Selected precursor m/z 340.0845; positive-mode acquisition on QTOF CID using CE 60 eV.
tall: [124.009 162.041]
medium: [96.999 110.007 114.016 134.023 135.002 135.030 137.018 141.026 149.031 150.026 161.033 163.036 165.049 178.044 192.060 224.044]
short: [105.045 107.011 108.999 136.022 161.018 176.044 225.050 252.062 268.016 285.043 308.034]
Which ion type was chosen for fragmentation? [M+H]+
Which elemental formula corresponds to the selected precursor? C14H13F3N5S+
m/z 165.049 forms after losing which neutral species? C6H4F3N3
Give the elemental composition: C14H12F3N5S
How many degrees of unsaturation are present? 10
Which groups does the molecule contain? aniline nitrogen; thiophene; pyrimidine; trifluoromethyl
What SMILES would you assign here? n1c(CC)nc(NCc2ncc(C(F)(F)F)cn2)c2ccsc12
